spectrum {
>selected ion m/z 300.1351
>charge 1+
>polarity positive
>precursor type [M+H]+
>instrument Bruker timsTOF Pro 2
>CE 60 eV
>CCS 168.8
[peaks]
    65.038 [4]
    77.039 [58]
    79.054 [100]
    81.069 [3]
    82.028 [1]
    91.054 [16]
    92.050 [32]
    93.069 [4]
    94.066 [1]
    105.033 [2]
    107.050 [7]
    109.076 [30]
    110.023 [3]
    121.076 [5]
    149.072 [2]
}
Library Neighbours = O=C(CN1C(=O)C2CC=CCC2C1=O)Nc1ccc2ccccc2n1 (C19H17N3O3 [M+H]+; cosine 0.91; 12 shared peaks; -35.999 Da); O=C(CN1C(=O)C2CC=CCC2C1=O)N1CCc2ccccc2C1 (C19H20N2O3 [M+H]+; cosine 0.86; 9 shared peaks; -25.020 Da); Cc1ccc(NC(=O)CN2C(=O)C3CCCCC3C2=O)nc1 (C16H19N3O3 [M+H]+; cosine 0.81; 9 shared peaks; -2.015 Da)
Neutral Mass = 299.1270
Candidate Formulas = C16H17N3O3 (+2.8 ppm), C8H22ClN7OS (-5.6 ppm), C16H17F4N (-6.3 ppm); 30 CHNOPSFCl formulas within 10 ppm
Formula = C16H17N3O3
Precursor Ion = C16H18N3O3+
Fragments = 109.076 C6H9N2+, 92.050 C6H6N+, 91.054 C7H7+, 79.054 C6H7+, 77.039 C6H5+
Smiles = O=C(CN1C(=O)C2CC=CCC2C1=O)Nc1cccc(C)n1
